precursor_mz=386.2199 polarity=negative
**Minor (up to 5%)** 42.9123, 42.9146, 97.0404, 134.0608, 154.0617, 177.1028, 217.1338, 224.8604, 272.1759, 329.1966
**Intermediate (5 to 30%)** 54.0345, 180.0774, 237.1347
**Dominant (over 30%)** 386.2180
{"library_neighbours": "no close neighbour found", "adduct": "[M-H]-", "neutral_mass": "387.2270", "candidate_formulas": "C20H29N5O3 (+0.4 ppm), C19H33NO7 (+3.8 ppm), C19H34ClN3O3 (-4.4 ppm); 23 CHNOPSFCl formulas within 5 ppm", "formula": "C20H29N5O3", "precursor_ion": "C20H28N5O3-", "fragments": "237.1347 C11H17N4O2-, 217.1338 C13H17N2O-, 180.0774 C8H10N3O2-, 134.0608 C8H8NO-, 54.0345 C3H4N-", "groups": "methoxy, tertiary amine, aniline nitrogen, benzene ring, piperazine, pyrimidine", "name": "urapidil", "smiles": "COc1ccccc1N1CCN(CCCNc2cc(=O)n(C)c(=O)n2C)CC1", "instrument": "Orbitrap ID-X", "collision_energy": "NCE 20/45/60 merged"}
